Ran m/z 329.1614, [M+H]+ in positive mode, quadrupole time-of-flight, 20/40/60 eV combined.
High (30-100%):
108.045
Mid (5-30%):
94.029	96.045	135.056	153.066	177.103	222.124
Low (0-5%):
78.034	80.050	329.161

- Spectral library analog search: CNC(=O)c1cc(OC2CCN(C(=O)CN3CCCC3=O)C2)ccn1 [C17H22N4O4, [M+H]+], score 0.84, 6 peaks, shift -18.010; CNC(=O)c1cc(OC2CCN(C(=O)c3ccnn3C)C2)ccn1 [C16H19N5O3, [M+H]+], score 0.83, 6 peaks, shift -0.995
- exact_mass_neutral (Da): 328.1535
- Possible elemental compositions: C17H20N4O3 (+1.8 ppm), C10H17FN10O2 (+6.5 ppm), C12H26FN2O5P (-6.7 ppm), C10H25FN6OS2 (+7.9 ppm), C12H18F2N8O (-9.3 ppm); 45 CHNOPSFCl formulas within 10 ppm
- Which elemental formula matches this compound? C17H20N4O3
- Note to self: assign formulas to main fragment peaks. 222.124 C11H16N3O2+; 177.103 C10H13N2O+; 153.066 C7H9N2O2+; 135.056 C7H7N2O+; 108.045 C6H6NO+
- Any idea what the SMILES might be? CNC(=O)c1cc(OC2CCN(C(=O)c3cc[nH]c3C)C2)ccn1
